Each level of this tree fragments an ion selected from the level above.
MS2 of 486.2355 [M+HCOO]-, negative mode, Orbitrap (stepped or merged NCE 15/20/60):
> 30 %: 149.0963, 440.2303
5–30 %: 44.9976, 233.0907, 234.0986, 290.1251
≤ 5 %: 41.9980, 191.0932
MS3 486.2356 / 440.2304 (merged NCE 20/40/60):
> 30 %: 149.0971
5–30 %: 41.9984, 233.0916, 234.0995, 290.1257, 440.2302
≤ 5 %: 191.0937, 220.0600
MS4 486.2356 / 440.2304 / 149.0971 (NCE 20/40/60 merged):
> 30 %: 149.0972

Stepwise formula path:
C24H32N5O6-, minus CH2O2 gives C23H30N5O4-, minus C13H17N5O3 gives C10H13O-
What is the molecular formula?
C23H31N5O4
Assigned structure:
Cc1ccc(C(C)C)c(OCC(O)Cn2c(N3CCCC3)nc3c2c(=O)[nH]c(=O)n3C)c1
